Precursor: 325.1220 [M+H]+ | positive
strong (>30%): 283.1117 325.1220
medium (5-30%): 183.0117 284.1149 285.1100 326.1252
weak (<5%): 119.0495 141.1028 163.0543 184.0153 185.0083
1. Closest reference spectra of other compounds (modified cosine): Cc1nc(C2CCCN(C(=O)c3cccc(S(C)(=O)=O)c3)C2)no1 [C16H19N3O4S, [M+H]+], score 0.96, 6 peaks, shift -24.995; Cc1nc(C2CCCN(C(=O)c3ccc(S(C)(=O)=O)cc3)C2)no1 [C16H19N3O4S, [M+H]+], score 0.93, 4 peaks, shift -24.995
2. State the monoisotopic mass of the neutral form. 324.1144
3. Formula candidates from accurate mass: C15H20N2O4S (+1.1 ppm), C18H19F3S (-3.8 ppm), C13H25O5PS (-4.0 ppm), C11H19F2N4O3P (-4.8 ppm); 59 CHNOPSFCl formulas within 10 ppm
4. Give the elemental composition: C15H20N2O4S
5. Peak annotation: 283.1117 C13H19N2O3S+, 183.0117 C8H7O3S+, 141.1028 C7H13N2O+
6. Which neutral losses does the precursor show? C2H2O (ketene) to 283.1117
7. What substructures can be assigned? amide, sulfonamide, benzene ring
8. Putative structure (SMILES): CC(=O)N1CCCN(S(=O)(=O)c2ccc3c(c2)CCO3)CC1
9. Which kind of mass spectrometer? Bruker timsTOF Pro 2
10. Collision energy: 20 eV
11. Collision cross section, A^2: 171.9
